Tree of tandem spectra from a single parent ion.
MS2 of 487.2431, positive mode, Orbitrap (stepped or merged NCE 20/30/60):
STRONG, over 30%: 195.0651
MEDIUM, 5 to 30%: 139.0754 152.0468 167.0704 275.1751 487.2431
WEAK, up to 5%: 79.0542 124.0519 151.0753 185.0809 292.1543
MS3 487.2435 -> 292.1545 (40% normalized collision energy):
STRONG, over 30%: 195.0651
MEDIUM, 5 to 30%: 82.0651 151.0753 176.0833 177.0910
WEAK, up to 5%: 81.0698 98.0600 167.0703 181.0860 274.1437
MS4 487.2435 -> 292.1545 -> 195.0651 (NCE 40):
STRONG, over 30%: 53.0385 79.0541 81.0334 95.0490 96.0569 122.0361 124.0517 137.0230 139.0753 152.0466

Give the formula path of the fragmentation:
C26H35N2O7+ -(C10H13NO3)-> C16H22NO4+ -(C6H11N)-> C10H11O4+
Give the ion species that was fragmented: [M+H]+. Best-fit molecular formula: C26H34N2O7. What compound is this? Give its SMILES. COc1cc(CNC(=O)C2(C)CCN(C(=O)c3cc(OC)c(OC)c(OC)c3)CC2)cc(OC)c1. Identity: N-[(3,5-DIMETHOXYPHENYL)METHYL]-4-METHYL-1-(3,4,5-TRIMETHOXYBENZOYL)PIPERIDINE-4-CARBOXAMIDE.
